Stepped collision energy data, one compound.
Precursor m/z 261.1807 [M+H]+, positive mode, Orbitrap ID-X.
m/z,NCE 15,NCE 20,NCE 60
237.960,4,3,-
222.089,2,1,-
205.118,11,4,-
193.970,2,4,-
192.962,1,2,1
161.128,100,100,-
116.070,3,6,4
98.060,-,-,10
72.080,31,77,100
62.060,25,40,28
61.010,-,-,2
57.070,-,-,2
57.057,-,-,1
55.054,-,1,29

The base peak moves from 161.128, C7H17N2O2+, at the lowest energy to 72.080, C4H10N+, at the highest.
1. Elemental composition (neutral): C12H24N2O4
2. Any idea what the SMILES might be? CON(C)C(=O)C(NC(=O)OC(C)(C)C)C(C)C
